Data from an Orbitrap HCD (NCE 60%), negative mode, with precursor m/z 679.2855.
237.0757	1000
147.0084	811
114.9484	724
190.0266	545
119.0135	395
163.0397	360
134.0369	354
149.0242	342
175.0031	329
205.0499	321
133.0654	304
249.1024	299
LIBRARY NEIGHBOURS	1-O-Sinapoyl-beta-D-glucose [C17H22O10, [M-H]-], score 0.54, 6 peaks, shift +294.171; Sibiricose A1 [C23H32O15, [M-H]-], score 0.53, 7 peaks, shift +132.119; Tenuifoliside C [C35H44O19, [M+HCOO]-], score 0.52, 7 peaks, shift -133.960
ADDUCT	[M+HCOO]-
FORMULA	C35H42N2O9
PRECURSOR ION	C36H43N2O11-
DIAGNOSTIC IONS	163.0397 = coumarate
SMILES	c1(OC)c(OC)cc(C=CC(=O)OC2CC3CN4CCc5c([nH]c6cc(OC)ccc56)C4CC3C(C(=O)OC)C2OC)cc1OC
NAME	rescinnamine
MAIN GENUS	Rauvolfia
